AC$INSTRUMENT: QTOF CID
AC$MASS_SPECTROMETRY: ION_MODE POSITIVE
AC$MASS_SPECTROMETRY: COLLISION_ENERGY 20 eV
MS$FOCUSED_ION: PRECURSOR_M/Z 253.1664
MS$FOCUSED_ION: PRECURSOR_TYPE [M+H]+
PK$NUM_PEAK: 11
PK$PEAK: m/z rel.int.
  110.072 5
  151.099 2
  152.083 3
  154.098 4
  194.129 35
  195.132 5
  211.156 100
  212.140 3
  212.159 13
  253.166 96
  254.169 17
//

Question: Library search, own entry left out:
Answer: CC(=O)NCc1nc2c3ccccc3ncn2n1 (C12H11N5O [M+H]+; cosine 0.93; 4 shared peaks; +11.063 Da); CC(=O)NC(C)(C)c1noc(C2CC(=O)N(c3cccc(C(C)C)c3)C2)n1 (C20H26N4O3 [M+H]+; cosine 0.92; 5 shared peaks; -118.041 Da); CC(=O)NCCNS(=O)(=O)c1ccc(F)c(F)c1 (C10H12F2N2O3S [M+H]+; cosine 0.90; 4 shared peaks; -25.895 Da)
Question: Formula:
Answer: C12H20N4O2
Question: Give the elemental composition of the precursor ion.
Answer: C12H21N4O2+
Question: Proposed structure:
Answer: CC(=O)NC1CCN(c2noc(C(C)(C)C)n2)C1
